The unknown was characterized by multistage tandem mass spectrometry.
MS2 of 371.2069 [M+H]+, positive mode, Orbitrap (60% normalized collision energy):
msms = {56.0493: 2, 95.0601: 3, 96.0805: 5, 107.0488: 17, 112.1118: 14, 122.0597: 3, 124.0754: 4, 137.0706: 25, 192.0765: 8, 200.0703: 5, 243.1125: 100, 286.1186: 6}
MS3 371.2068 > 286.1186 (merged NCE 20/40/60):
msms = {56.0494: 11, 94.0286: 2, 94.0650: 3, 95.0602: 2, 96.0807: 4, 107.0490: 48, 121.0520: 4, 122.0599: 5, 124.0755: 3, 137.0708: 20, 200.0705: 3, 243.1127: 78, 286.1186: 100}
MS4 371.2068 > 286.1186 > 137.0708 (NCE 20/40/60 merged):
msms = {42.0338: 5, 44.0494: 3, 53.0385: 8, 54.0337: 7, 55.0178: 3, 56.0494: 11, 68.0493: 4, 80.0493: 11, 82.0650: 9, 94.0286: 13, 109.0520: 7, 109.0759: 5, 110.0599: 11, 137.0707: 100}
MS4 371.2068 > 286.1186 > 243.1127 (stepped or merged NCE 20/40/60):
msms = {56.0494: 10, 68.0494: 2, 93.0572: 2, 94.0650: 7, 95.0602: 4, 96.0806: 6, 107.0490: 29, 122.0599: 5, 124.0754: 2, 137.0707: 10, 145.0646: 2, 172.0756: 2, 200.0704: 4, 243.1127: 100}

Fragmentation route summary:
C20H27N4O3+ -(C5H11N)-> C15H16N3O3+ -(C8H7NO2)-> C7H9N2O+
C20H27N4O3+ -(C5H11N)-> C15H16N3O3+ -(CHNO)-> C14H15N2O2+
MolecularFormula: C20H26N4O3
Identify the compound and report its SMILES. CN1C(=O)NC(c2ccc(O)cc2)C2=C1CN(CCN1CCCCC1)C2=O
